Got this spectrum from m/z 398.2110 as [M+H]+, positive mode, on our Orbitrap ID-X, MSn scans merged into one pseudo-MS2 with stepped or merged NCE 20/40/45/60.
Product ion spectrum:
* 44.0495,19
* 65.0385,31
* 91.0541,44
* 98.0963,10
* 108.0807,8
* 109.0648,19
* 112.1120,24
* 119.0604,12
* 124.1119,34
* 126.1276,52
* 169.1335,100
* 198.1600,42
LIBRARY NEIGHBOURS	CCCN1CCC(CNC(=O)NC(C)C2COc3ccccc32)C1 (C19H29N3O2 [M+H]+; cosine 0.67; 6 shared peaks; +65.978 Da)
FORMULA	C19H31N3O4S
FRAGMENTS	169.1335 C9H17N2O+; 126.1276 C8H16N+; 91.0541 C7H7+
SMILES	Cc1ccc(S(=O)(=O)NC(C(=O)NCC2(C)CCN(C)CC2)C(C)O)cc1
